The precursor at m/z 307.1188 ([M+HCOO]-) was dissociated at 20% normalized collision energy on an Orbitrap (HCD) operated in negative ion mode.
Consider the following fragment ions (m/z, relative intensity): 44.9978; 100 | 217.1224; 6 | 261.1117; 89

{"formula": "C15H18O4", "precursor_ion": "C16H19O6-", "class": "Terpene lactones", "groups": "lactone; ketone; alcohol", "smiles": "C=C1C(=O)OC2CC3(C)C(O)C(=O)C=C(C)C3CC12", "name": "8-hydroxy-5,8a-dimethyl-3-methylidene-3a,4,4a,8,9,9a-hexahydrobenzo[f][1]benzofuran-2,7-dione", "reported_from": "Helianthus grosseserratus"}
